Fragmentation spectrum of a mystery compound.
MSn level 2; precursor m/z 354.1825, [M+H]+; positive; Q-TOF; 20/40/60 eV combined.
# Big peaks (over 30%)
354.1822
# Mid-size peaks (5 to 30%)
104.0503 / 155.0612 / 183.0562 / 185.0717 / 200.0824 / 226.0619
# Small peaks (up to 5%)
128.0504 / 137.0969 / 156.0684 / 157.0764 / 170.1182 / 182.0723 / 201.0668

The [M+H]+ assignment implies a neutral mass of 354.1825 - 1.0073 = 353.1752 Da.
Searched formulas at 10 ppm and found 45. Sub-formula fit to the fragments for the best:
C18H20FN7 -3.4 ppm, 85%
C20H23N3O3 +3.6 ppm, 100%
C10H21F2N9O3 +4.8 ppm, 82%
C17H25ClFN5 -8.6 ppm, 75%
m/z 137.0969 fits C20H23N3O3 (as C9H13O+) and rules out C18H20FN7.
On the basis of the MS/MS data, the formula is C20H23N3O3 (+3.6 ppm; 11 rings and double bonds).
Going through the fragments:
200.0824 C11H10N3O+, loss of C9H14O2
185.0717 C11H9N2O+, loss of C9H15NO2
183.0562 C11H7N2O+, loss of C9H17NO2
157.0764 C10H9N2+, loss of C10H15NO3
156.0684 C10H8N2+, loss of C10H16NO3
155.0612 C10H7N2+, loss of C10H17NO3
104.0503 C7H6N+, loss of C13H18N2O3
Verdict: 2-(2-phenylpyrimidine-5-amido)cyclooctane-1-carboxylic acid, formula C20H23N3O3, SMILES O=C(NC1CCCCCCC1C(=O)O)c1cnc(-c2ccccc2)nc1.
